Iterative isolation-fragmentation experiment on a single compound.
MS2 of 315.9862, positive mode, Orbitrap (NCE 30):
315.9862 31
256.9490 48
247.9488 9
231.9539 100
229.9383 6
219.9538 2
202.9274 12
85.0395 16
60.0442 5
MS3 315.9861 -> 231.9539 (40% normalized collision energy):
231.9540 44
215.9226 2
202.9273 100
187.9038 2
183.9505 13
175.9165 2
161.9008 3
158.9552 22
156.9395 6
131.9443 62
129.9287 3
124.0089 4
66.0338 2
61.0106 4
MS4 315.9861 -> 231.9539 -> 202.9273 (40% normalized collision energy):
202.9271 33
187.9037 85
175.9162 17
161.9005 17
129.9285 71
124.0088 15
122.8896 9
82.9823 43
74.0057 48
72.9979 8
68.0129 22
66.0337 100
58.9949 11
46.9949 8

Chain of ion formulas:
C9H11BrN5OS+ -(C3H4N2O)-> C6H7BrN3S+ -(CH3N)-> C5H4BrN2S+
Adduct	[M+H]+
Formula	C9H10BrN5OS
Smiles	CSc1ncc(Br)c(NCc2nnc(C)o2)n1
